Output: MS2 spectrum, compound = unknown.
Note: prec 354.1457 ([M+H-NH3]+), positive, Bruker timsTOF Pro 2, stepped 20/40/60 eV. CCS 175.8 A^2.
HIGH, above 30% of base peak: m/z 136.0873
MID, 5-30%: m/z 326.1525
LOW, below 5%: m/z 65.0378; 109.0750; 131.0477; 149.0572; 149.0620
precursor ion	C19H20N3O4+
fragments	326.1525 C18H20N3O3+; 136.0873 C7H10N3+; 131.0477 C9H7O+
formula	C19H22N4O4
rdbe	11
groups	amide, benzene ring, pyrazole
smiles	Cn1ncc2c1CCN(C(=O)CCc1ccc3c(c1)OCCO3)C2C(N)=O
